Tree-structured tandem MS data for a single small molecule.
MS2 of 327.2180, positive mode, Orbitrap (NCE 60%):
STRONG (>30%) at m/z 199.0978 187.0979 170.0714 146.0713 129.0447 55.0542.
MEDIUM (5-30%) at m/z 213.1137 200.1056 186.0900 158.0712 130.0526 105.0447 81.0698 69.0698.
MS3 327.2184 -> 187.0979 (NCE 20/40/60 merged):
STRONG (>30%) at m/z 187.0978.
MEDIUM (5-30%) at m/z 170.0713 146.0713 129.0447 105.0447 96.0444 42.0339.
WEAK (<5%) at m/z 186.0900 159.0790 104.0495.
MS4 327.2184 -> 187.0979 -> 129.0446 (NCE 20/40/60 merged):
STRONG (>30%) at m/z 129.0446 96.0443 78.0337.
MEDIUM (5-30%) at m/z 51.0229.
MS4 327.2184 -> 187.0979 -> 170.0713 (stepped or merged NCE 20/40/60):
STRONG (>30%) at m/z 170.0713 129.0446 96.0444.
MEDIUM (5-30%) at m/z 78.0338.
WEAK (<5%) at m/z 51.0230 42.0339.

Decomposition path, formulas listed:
C19H27N4O+ -(C9H16O)-> C10H11N4+ -(C2H6N2)-> C8H5N2+
C19H27N4O+ -(C9H16O)-> C10H11N4+ -(H3N)-> C10H8N3+
- What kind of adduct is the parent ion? [M+H]+
- Write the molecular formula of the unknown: C19H26N4O
- Canonical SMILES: Cc1nc(NCCC2CC(C)OC(C)C2)cc(-c2ccccn2)n1
